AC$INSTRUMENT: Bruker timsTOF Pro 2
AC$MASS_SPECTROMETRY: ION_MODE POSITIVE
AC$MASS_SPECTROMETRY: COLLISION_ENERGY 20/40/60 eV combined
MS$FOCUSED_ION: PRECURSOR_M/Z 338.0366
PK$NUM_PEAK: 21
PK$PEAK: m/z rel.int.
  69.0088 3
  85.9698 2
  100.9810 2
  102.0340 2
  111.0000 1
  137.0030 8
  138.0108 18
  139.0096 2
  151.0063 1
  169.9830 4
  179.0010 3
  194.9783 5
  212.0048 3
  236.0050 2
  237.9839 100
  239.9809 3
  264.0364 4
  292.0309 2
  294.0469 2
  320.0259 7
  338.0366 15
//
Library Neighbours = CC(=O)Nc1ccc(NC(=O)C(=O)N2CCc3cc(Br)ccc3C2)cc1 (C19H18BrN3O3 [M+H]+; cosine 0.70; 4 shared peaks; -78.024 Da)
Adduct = [M+H]+
Candidate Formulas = C10H15Cl2F2NO5 (-0.6 ppm), C11H6F2N7O2P (+1.4 ppm), C14H12ClN3O3S (+1.6 ppm), C8H12Cl2F3N5O2 (-8.0 ppm), C13H9FN3O5P (+8.7 ppm); 106 CHNOPSFCl formulas within 10 ppm
Formula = C14H12ClN3O3S
Fragments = 320.0259 C14H11ClN3O2S+, 237.9839 C9H5ClN3OS+, 194.9783 C8H4ClN2S+
Neutral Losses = H2O (water) to 320.0259
Rdbe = 10
Smiles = O=C(O)C1(C(=O)Nc2nnc(-c3ccccc3Cl)s2)CCC1
